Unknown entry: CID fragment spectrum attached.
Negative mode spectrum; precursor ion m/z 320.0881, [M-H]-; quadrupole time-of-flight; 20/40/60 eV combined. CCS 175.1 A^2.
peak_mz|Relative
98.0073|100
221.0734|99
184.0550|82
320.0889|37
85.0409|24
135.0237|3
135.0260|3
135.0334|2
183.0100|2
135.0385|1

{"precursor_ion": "C15H15FN3O2S-", "formula": "C15H16FN3O2S", "smiles": "Cc1ncc(C(=O)NCCNC(=O)Cc2ccc(F)cc2)s1"}
